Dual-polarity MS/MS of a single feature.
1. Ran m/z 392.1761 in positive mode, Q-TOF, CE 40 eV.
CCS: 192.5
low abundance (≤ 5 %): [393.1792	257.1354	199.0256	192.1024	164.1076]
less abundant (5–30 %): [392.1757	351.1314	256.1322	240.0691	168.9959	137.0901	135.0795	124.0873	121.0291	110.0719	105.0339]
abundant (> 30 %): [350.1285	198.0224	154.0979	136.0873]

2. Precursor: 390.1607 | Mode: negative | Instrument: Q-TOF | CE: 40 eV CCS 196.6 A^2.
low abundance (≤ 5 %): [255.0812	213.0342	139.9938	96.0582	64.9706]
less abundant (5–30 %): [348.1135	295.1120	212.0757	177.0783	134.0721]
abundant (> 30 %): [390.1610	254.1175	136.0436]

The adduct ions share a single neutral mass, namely 391.1688 from 392.1761 as [M+H]+, 391.1680 from 390.1607 as [M-H]-.
Formula: C18H25N5O3S
Fragments: from the [M-H]- precursor, 348.1135 C15H18N5O3S-, 212.0757 C10H14NO2S-, 177.0783 C8H9N4O-, 136.0436 C4H10NO2S-, 134.0721 C7H8N3-
Smiles: Cc1nc2n(n1)CC(NC(=O)c1cccc(S(=O)(=O)N(C)C(C)C)c1)CC2
